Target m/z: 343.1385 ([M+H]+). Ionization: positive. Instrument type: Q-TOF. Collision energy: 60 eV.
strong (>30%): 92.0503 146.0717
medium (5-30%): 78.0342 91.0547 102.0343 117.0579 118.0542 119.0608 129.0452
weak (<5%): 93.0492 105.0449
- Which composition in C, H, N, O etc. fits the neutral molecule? C15H17F3N4O2
- Elucidated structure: FC(F)(F)C1OCCN(C(=O)Cn2nc(C)c3cccnc32)C1C
